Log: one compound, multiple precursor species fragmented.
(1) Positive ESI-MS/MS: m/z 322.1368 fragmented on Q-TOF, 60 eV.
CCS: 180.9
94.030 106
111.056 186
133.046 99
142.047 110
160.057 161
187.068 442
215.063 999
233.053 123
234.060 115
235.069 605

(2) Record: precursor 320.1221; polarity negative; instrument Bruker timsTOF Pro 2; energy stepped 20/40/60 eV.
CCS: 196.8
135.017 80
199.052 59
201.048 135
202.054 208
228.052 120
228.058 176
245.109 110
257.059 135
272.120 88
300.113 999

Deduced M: 321.1295 from 322.1368 as [M+H]+, 321.1294 from 320.1221 as [M-H]-.
formula	C16H17F2N3O2
fragments	from the [M-H]- precursor, 272.120 C15H15FN3O-, 228.058 C12H7FN3O-, 228.052 C13H6F2N2-
smiles	O(CCC)c1cncc(NC(=O)C(N)c2ccc(F)cc2F)c1
